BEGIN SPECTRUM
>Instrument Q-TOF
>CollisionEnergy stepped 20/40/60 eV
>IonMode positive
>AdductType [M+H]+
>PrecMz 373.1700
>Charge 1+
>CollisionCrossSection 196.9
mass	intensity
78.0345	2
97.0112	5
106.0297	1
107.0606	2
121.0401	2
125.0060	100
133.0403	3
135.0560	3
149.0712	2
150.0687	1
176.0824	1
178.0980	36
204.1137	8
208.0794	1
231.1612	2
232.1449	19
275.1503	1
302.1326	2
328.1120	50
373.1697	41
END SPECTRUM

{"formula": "C19H24N4O2S", "fragments": "328.1120 C17H18N3O2S+; 232.1449 C13H18N3O+; 204.1137 C11H14N3O+; 178.0980 C9H12N3O+; 133.0403 C7H5N2O+; 125.0060 C6H5OS+; 97.0112 C5H5S+", "groups": "amide, pyridine, piperidine, thiophene", "name": "N-ethyl-6-[4-(5-methylthiophene-2-amido)piperidin-1-yl]pyridine-3-carboxamide", "smiles": "N1(c2ccc(C(=O)NCC)cn2)CCC(NC(=O)c2ccc(C)s2)CC1"}
